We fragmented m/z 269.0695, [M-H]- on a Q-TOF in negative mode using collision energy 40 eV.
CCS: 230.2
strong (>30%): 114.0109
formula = C12H15ClN2O3
precursor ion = C12H14ClN2O3-
groups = carboxylic acid, amide, pyrrolidine, aryl chloride
smiles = Cn1cc(Cl)cc1C(=O)N1CCC(C)(C(=O)O)C1
